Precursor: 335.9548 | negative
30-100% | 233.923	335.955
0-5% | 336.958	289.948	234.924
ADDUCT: [M-H]-
FORMULA: C10H12BrNO5S
GROUPS: carboxylic acid, alcohol, sulfonamide, benzene ring, aryl bromide
SMILES: CC(O)(CNS(=O)(=O)c1ccc(Br)cc1)C(=O)O
INSTRUMENT: Bruker timsTOF Pro 2
COLLISION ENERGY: 20 eV
CCS: 161.6
